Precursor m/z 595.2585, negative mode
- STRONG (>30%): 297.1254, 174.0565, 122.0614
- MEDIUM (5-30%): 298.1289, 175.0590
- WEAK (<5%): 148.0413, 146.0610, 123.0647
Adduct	[2M-H]-
Formula	C17H18N2O3
Fragments	297.1254 C17H17N2O3-, 174.0565 C10H8NO2-, 148.0413 C8H6NO2-, 122.0614 C7H8NO-
Smiles	CC(=O)Nc1ccc(CC(=O)Nc2ccc(C)cc2O)cc1
Instrument	Bruker timsTOF Pro 2
Collision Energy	20/40/60 eV combined
Ccs	229.6
